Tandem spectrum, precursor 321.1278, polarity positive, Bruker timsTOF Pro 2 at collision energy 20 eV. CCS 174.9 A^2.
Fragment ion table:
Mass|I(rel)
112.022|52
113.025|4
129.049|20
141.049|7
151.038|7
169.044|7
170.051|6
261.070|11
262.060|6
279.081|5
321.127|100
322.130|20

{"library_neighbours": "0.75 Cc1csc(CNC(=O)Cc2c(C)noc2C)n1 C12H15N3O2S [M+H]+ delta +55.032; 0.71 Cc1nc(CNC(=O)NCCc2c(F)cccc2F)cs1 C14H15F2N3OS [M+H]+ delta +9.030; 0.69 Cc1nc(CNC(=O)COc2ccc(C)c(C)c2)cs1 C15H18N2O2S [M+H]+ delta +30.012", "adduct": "[M+H]+", "candidate_formulas": "C13H21FN2O4S (-0.3 ppm), C11H23F2O6P (+1.5 ppm), C13H18F6O2 (-1.8 ppm), C16H20N2O3S (+3.3 ppm), C12H20N2O8 (-4.5 ppm); 56 CHNOPSFCl formulas within 10 ppm", "formula": "C16H20N2O3S", "fragments": "279.081 C13H15N2O3S+, 261.070 C13H13N2O2S+, 170.051 C7H10N2OS+, 169.044 C7H9N2OS+, 151.038 C8H7O3+, 141.049 C6H9N2S+, 129.049 C5H9N2S+, 112.022 C5H6NS+", "neutral_losses": "C3H6 (propene) to 279.081", "rdbe": "8", "smiles": "CCCOc1ccccc1OCC(=O)NCc1nc(C)cs1"}
